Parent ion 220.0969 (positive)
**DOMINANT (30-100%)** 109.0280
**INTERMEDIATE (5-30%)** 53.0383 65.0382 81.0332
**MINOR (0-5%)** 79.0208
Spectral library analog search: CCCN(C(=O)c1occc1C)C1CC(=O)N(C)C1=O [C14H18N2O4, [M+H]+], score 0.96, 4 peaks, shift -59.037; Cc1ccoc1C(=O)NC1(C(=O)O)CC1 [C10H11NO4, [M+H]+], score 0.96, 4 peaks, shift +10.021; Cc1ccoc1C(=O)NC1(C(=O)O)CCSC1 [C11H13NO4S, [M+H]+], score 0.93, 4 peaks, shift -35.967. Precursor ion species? [M+H-H2O]+. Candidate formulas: C12H15NO4 (+0.3 ppm), C10H17F2NOS (+1.3 ppm), C9H16FNO5 (-4.5 ppm); 5 CHNOPSFCl formulas within 5 ppm. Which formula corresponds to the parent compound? C12H15NO4. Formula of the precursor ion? C12H14NO3+. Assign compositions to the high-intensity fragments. 109.0280 C6H5O2+, 81.0332 C5H5O+, 65.0382 C5H5+, 53.0383 C4H5+. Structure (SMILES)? Cc1ccoc1C(=O)NC1CCC(C(=O)O)C1. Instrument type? Orbitrap ID-X. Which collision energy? NCE 60.
